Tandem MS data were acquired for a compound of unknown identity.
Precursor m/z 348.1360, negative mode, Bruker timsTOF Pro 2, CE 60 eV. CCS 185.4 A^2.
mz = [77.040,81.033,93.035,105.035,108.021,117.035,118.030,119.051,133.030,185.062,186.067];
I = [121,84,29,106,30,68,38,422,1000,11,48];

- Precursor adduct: [M-H]-
- What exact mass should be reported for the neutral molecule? 349.1426
- Formula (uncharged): C20H19N3O3
- Total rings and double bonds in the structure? 13
- Output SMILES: COc1ccc(Cn2nccc2NC(=O)C2COc3ccccc32)cc1
- Which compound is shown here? N-{1-[(4-methoxyphenyl)methyl]-1H-pyrazol-5-yl}-2,3-dihydro-1-benzofuran-3-carboxamide
